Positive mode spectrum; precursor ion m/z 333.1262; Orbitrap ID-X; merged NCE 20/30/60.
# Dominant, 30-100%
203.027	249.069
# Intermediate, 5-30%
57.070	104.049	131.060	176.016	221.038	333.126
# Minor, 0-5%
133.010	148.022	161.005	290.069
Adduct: [M+H]+
Neutral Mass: 332.1195
Precursor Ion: C17H21N2O3S+
Fragments: 249.069 C12H13N2O2S+; 221.038 C10H9N2O2S+; 203.027 C10H7N2OS+; 176.016 C9H6NOS+; 57.070 C4H9+
Diagnostic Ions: 57.070 = butyl cation
Formula: C17H20N2O3S
Rdbe: 9
Groups: ester, amide, benzene ring, thiazole
Smiles: CCCCC(=O)Nc1nc(-c2ccccc2)c(C(=O)OCC)s1
